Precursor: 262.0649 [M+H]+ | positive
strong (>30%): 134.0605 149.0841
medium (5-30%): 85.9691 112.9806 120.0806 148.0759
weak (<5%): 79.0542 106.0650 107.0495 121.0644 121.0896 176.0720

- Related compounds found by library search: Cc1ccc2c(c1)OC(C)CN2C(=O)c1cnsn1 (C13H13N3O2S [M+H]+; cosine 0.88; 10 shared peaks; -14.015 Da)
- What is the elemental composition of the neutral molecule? C12H11N3O2S
- Predicted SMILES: s1ncc(C(=O)N2CCOc3cc(C)ccc32)n1
- MS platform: Bruker timsTOF Pro 2
- CE: 40 eV
- CCS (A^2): 152.2
